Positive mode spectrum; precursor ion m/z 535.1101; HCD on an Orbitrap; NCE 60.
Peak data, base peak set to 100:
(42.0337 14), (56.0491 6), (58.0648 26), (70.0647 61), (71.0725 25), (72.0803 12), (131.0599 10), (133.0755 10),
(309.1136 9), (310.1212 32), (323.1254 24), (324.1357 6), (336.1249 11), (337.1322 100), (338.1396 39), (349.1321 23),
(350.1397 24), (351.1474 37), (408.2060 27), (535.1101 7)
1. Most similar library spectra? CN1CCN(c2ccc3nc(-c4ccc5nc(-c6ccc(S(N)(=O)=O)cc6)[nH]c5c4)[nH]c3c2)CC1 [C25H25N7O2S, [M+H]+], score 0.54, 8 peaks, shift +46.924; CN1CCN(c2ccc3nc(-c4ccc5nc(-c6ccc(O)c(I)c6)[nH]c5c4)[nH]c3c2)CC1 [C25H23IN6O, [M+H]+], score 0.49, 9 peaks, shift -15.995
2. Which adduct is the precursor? [M+H]+
3. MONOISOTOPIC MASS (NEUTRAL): 534.1029
4. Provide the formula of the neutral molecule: C25H23IN6
5. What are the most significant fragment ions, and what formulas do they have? 408.2060 C25H24N6+; 351.1474 C22H17N5+; 338.1396 C21H16N5+; 337.1322 C21H15N5+; 310.1212 C20H14N4+; 71.0725 C4H9N+; 70.0647 C4H8N+; 58.0648 C3H8N+
6. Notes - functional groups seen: tertiary amine; aniline nitrogen; benzene ring; piperazine; imidazole
7. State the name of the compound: ortho-iodoHoechst 33258
8. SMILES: c12cc(-c3nc4ccc(N5CCN(C)CC5)cc4[nH]3)ccc1nc(-c1ccccc1I)[nH]2
